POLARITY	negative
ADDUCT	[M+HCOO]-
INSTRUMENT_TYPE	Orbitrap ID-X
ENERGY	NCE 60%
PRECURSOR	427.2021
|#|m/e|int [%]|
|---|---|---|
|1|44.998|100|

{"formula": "C18H30N4O3S", "groups": "amide; sulfonamide; piperidine; imidazole", "smiles": "CCn1cnc(S(=O)(=O)N2CCC(C(=O)NC3CCCCCC3)CC2)c1", "name": "N-cycloheptyl-1-[(1-ethyl-1H-imidazol-4-yl)sulfonyl]piperidine-4-carboxamide"}
